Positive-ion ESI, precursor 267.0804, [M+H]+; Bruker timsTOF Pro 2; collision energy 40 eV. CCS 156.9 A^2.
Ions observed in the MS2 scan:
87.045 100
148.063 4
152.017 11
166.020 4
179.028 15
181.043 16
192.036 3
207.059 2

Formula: C12H14N2O3S
Smiles: O=C(C)OCCSc1nc2ccc(OC)cc2[nH]1
Name: 2-[(6-methoxy-1H-1,3-benzodiazol-2-yl)sulfanyl]ethyl acetate
